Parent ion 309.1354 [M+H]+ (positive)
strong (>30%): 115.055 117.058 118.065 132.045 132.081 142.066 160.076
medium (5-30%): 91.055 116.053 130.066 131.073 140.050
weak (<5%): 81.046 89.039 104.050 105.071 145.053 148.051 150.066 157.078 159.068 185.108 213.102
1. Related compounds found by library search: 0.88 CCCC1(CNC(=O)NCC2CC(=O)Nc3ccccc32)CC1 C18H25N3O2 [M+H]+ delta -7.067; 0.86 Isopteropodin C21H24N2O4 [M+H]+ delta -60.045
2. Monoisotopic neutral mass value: 308.1273
3. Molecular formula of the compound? C17H16N4O2
4. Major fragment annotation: 160.076 C10H10NO+, 142.066 C10H8N+, 140.050 C10H6N+, 132.081 C9H10N+, 132.045 C8H6NO+, 118.065 C8H8N+, 117.058 C8H7N+, 115.055 C9H7+
5. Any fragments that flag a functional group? 91.055 = benzyl/tropylium
6. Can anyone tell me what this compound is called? 2-methyl-1-{5-[(1H-pyrazol-1-yl)methyl]-1,2-oxazole-3-carbonyl}-2,3-dihydro-1H-indole
7. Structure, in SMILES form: c1c(C(=O)N2c3ccccc3CC2C)noc1Cn1cccn1
8. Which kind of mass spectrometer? Bruker timsTOF Pro 2
9. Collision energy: 40 eV
10. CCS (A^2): 172.4
